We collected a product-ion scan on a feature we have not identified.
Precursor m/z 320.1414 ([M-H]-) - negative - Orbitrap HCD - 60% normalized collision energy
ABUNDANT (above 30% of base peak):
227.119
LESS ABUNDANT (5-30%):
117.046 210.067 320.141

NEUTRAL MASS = 321.1477
PRECURSOR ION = C19H18N3O2-
FRAGMENTS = 210.067 C12H8N3O-
FORMULA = C19H19N3O2
RDBE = 12
GROUPS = amide, benzene ring, pyridine
SMILES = O=C(Nc1ccc(-c2nc3ncccc3o2)cc1)C1CCCCC1
NAME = N-(4-[1,3]oxazolo[4,5-b]pyridin-2-ylphenyl)cyclohexanecarboxamide
